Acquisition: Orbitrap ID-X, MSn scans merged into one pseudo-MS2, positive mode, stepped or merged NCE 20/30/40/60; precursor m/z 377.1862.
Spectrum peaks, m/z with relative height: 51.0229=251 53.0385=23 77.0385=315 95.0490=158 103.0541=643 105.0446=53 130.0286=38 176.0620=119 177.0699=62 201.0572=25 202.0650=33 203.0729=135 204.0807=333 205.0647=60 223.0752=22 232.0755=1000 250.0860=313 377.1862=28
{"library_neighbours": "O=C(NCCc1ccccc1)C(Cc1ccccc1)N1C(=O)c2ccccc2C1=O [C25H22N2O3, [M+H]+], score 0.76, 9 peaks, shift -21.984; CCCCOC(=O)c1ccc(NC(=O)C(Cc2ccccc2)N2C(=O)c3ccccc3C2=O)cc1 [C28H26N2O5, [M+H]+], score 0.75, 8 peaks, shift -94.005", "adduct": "[M+H]+", "formula": "C23H24N2O3", "precursor_ion": "C23H25N2O3+", "diagnostic_ions": "77.0385 = phenyl", "smiles": "O=C(NC1CCCCC1)C(Cc1ccccc1)N1C(=O)c2ccccc2C1=O"}
